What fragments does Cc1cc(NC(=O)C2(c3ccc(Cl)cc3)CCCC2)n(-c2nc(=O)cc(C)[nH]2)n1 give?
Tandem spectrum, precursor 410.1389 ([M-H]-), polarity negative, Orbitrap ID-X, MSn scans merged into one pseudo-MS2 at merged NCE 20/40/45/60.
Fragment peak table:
41.9984:42[CNO-] 107.0250:16[C5H3N2O-] 122.0360:35[C5H4N3O-] 125.0355:50 163.0619:13 177.0476:13[C11H10Cl-] 230.0684:39[C10H8N5O2-] 410.1392:100[C21H21ClN5O2-]
